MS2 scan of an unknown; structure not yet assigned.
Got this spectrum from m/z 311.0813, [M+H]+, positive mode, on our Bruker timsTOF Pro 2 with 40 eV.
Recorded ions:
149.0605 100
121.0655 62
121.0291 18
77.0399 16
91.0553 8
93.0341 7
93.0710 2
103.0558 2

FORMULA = C12H14N4O4S
SMILES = C(C)Oc1cccc(C(=O)Nc2nnc(S(C)(=O)=O)[nH]2)c1
